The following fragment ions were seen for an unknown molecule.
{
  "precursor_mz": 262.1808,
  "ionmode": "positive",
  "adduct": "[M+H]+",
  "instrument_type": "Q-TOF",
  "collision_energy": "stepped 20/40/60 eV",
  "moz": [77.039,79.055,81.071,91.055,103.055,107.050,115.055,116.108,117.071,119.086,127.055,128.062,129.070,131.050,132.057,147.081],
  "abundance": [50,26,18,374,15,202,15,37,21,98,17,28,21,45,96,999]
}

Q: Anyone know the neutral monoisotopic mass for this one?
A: 261.1729
Q: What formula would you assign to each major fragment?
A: 147.081 C10H11O+, 132.057 C9H8O+, 119.086 C9H11+, 107.050 C7H7O+, 91.055 C7H7+
Q: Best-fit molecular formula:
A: C16H23NO2
Q: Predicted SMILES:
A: OC1CCC(NC2CCCOc3ccccc32)CC1
Q: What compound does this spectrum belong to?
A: 4-[(2,3,4,5-tetrahydro-1-benzoxepin-5-yl)amino]cyclohexan-1-ol
